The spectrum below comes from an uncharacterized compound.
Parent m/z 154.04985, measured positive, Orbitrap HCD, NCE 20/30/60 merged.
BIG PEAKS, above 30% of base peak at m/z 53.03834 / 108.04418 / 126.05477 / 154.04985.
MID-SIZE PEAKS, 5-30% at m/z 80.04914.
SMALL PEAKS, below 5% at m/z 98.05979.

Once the [M+H]+ adduct is accounted for, M = 154.04985 - 1.0073 = 153.0426 Da.
Got 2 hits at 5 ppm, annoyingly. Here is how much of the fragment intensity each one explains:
C7H7NO3 -0.1 ppm, 100%
C5H9F2NS +1.3 ppm, 45%
Evidence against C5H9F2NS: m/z 126.05477 is matched only by C6H8NO2+ from C7H7NO3.
Selected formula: C7H7NO3 (error -0.1 ppm, RDBE 5).
Product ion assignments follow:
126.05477 C6H8NO2+, loss of carbon monoxide (CO)
108.04418 C6H6NO+, loss of formic acid (or H2O + CO) (CH2O2)
80.04914 C5H6N+, loss of C2H2O3
Interpreted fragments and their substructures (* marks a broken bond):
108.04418 *c1cc(C)cc(=O)[nH]1
It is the C7H7NO3 compound drawn as Cc1cc(C(=O)O)[nH]c(=O)c1.
